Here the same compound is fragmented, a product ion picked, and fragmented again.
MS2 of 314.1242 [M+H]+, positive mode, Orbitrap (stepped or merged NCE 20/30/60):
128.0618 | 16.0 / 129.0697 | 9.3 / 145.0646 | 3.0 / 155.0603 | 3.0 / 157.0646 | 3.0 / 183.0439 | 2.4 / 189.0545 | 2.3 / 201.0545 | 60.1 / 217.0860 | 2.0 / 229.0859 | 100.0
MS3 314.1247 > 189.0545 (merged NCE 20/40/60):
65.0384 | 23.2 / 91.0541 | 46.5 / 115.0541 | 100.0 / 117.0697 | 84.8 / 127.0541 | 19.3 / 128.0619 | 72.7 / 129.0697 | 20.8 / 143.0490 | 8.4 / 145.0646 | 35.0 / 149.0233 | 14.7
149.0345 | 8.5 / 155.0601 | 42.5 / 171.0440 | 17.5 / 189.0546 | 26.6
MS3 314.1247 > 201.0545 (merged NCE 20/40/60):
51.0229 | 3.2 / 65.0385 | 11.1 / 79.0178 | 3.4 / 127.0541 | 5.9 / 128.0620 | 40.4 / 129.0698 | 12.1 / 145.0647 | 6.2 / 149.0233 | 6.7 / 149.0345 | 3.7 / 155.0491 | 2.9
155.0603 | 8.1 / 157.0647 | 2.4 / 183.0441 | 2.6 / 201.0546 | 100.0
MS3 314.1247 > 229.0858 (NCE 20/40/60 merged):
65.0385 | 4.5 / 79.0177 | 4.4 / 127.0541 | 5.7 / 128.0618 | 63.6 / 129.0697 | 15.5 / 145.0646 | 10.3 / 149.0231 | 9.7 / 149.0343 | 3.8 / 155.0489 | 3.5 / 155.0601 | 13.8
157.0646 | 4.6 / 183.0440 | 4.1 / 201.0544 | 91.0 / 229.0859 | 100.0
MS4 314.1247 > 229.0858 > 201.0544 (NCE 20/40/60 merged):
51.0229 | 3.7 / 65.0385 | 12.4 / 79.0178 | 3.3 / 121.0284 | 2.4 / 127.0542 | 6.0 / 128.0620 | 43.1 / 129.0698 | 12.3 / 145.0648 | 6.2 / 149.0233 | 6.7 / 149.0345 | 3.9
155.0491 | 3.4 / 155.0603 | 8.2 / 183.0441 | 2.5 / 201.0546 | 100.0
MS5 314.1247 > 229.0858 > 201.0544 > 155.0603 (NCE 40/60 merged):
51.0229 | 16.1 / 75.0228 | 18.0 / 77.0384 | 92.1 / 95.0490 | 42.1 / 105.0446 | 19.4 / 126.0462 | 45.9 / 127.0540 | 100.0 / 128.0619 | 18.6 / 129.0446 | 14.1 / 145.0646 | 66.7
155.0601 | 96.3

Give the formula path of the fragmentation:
C15H16N5O3+ -(C4H7N5)-> C11H9O3+
C15H16N5O3+ -(C3H7N5)-> C12H9O3+
C15H16N5O3+ -(CH3N5)-> C14H13O3+ -(C2H4)-> C12H9O3+
Q: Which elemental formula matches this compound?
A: C15H15N5O3
Q: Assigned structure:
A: CCOC(=O)c1ccc(-c2ccc(CNc3nn[nH]n3)o2)cc1
